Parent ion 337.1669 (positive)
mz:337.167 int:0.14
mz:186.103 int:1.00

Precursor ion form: [M+H]+
Candidate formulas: C9H21FN10OS (-2.5 ppm), C19H20N4O2 (+3.0 ppm), C11H24F4N4OS (-3.2 ppm), C14H26FN2O4P (-5.4 ppm); 41 CHNOPSFCl formulas within 10 ppm
What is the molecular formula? C19H20N4O2
Substance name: N-(3-methoxyphenyl)-2-{[2-methyl-5-(1H-pyrazol-1-yl)phenyl]amino}acetamide
Connectivity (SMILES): COc1cccc(NC(=O)CNc2cc(-n3cccn3)ccc2C)c1
MS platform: Bruker timsTOF Pro 2
CE: 20 eV
Collision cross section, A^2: 175.1
